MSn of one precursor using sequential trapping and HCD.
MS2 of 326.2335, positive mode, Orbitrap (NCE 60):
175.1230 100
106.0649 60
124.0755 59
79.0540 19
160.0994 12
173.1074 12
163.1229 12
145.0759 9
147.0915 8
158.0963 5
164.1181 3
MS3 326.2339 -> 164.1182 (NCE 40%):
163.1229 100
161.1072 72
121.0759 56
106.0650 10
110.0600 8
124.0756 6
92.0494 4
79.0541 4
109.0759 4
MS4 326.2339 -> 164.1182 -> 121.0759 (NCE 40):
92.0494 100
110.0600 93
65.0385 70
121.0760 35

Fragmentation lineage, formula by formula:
C19H28N5+ -(C10H14N2)-> C9H14N3+ -(C2H5N)-> C7H9N2+
Ionization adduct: [M+H]+
What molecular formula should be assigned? C19H27N5
Give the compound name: 4-tert-butyl-N-{[6-methyl-2-(pyrrolidin-1-yl)pyridin-3-yl]methyl}pyrimidin-2-amine
Give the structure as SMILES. Cc1ccc(CNc2nccc(C(C)(C)C)n2)c(N2CCCC2)n1
